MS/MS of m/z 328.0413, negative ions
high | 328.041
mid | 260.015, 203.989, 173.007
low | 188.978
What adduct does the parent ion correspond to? [M-H]-. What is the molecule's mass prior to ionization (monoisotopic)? 329.0489. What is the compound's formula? C14H16ClNO4S. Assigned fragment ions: 260.015 C10H11ClNO3S-; 203.989 C7H7ClNO2S-. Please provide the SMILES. Cc1c(Cl)cccc1S(=O)(=O)NCCC(O)c1ccco1. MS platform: Orbitrap ID-X. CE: NCE 20.
